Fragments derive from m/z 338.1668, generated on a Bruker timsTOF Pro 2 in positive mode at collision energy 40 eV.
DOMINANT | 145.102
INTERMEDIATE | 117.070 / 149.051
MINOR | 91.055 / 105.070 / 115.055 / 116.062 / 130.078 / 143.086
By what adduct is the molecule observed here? [M+H]+. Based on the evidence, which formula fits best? C20H20FN3O. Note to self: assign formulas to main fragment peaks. 149.051 C8H6FN2+; 117.070 C9H9+; 105.070 C8H9+; 91.055 C7H7+. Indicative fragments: 91.055 = benzyl/tropylium. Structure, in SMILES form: CC1(C(=O)NCc2nc3cc(F)ccc3[nH]2)CCc2ccccc2C1.
